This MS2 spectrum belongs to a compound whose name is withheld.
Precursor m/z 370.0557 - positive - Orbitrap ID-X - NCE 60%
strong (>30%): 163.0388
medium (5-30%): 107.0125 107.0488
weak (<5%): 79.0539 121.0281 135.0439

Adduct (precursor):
[M+H-H2O]+
Deduce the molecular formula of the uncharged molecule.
C19H17NO4S2
In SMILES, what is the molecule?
OC(CNC(=O)c1cccc2c1OCCO2)(c1ccsc1)c1cccs1
